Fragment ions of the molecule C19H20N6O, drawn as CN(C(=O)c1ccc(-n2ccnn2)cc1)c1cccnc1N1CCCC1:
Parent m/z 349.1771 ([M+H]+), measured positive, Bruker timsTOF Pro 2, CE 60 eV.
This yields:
low (below 5%): 74.0153 [C6H2+], 134.0718 [C7H8N3+], 90.0341 [C6H4N+]
mid (5-30%): 75.0233 [C6H3+], 76.0307 [C6H4+]
high (above 30% of base peak): 116.0499 [C8H6N+], 89.0390 [C7H5+], 144.0450, 104.0262
CCS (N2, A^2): 188.5
